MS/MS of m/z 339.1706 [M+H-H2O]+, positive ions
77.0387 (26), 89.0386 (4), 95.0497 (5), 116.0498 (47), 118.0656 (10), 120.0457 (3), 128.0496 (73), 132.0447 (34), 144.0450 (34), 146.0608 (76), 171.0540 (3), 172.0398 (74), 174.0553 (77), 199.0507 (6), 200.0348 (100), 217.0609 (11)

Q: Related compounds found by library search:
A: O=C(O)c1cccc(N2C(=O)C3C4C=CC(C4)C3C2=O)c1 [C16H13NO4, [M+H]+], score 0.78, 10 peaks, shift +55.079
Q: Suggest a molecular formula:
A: C20H24N2O4
Q: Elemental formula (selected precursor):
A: C20H23N2O3+
Q: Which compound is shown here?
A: 3-({4-[(butan-2-yl)carbamoyl]phenyl}carbamoyl)bicyclo[2.2.1]hept-5-ene-2-carboxylic acid
Q: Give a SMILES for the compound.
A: CCC(C)NC(=O)c1ccc(NC(=O)C2C3C=CC(C3)C2C(=O)O)cc1
Q: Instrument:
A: Bruker timsTOF Pro 2
Q: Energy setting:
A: 60 eV
Q: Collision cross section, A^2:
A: 189.5
